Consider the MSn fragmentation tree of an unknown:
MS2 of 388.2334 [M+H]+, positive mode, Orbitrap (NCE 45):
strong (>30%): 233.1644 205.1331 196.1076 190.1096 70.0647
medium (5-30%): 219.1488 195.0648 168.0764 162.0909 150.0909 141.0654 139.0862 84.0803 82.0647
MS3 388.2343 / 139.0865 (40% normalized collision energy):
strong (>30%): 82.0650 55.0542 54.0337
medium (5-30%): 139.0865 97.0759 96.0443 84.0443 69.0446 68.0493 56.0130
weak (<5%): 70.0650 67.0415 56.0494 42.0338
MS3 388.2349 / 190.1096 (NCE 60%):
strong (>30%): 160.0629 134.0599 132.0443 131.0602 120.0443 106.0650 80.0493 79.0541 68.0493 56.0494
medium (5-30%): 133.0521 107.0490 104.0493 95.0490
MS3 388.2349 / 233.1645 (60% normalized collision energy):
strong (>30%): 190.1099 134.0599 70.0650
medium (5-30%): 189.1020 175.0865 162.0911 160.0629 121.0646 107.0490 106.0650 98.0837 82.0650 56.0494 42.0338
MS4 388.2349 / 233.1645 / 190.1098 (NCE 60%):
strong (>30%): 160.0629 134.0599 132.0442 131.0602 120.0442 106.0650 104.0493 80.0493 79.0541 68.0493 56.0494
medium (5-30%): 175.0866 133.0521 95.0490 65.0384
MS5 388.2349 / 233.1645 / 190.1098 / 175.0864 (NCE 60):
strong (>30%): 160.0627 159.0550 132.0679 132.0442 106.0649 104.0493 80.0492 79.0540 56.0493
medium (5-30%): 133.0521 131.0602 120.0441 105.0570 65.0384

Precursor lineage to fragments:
C20H30N5O3+, minus C6H9N3O2 gives C14H21N2O+, minus C3H7 gives C11H14N2O+, minus CH3 gives C10H11N2O+
Formula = C20H29N5O3
Smiles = c1cccc(OC)c1N1CCN(CCCNc2cc(=O)n(C)c(=O)n2C)CC1
Name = urapidil
